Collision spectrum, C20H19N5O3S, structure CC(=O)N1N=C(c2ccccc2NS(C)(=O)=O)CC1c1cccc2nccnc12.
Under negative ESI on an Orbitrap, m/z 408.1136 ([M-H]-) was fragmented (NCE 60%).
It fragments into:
58.0292 (18)
63.9617 (55)
78.9851 (100)
93.9960 (13)
143.0604 (28)
158.0712 (16)
186.0659 (8)
256.0863 (9)
